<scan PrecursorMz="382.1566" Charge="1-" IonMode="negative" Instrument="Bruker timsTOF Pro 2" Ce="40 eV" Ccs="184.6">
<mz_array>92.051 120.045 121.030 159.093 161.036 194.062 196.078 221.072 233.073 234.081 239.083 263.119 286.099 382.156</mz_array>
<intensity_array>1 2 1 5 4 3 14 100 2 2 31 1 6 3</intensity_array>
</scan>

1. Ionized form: [M-H]-
2. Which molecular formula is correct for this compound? C24H21N3O2
3. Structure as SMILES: O=C(Nc1ccccc1C(=O)NCCc1c[nH]c2ccccc12)c1ccccc1
